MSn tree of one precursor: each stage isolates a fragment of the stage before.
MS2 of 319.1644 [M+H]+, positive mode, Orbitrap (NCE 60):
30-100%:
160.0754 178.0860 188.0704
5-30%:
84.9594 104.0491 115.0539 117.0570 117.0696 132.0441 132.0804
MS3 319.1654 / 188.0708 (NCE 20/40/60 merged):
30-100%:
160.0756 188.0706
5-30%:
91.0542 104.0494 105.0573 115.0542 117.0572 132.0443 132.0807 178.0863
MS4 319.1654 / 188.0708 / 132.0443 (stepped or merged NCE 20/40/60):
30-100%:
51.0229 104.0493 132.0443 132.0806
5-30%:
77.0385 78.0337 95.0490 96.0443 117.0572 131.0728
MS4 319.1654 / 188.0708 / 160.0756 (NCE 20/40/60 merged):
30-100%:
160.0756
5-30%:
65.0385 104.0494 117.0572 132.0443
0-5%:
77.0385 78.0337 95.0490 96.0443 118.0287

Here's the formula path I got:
C17H23N2O4+, minus C6H13NO2 gives C11H10NO2+, minus C3H4O gives C8H6NO+
C17H23N2O4+, minus C6H13NO2 gives C11H10NO2+, minus CO gives C10H10NO+
Formula: C17H22N2O4
Smiles: O=C(NC1(CO)CCOCC1)c1cccc(N2CCCC2=O)c1
